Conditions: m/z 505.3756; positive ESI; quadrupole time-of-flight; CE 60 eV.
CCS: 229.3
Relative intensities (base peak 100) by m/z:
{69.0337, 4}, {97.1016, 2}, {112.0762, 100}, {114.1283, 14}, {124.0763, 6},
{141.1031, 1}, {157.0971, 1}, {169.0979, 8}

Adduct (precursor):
[2M+H]+
Exact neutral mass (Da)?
252.1838
Molecular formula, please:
C14H24N2O2
Groups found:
amide, lactam
Structure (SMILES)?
CC1CC(=O)NC(C(=O)NC2C(C)(C)C2(C)C)C1
